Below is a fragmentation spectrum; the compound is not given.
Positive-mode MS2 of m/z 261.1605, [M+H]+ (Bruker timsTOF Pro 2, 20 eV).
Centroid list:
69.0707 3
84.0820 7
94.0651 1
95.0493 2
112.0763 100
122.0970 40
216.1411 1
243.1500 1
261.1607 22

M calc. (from [M+H]+): 261.1605 - 1.0073 = 260.1532 Da
Of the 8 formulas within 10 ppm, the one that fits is C15H20N2O2 (+2.9 ppm, RDBE 7).
Assign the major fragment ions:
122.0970 C8H12N+, loss of C7H9NO2
112.0763 C6H10NO+, loss of C9H11NO
84.0820 C5H10N+, loss of C10H11NO2
69.0707 C5H9+, loss of C10H12N2O2
Cleaved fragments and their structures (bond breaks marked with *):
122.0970 *Nc1ccc(C)cc1C
112.0763 *C1CCCCC(=O)N1
The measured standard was N-(2,4-dimethylphenyl)-7-oxoazepane-2-carboxamide (C15H20N2O2), SMILES Cc1ccc(NC(=O)C2CCCCC(=O)N2)c(C)c1.
